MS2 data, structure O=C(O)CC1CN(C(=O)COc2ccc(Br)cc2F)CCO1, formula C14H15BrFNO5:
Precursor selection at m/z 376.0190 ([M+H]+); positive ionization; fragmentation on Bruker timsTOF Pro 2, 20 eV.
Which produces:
strong (>30%): 315.9979 376.0196
medium (5-30%): 127.0634 358.0073
weak (<5%): 146.0829 186.0751
Collision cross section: 175.9
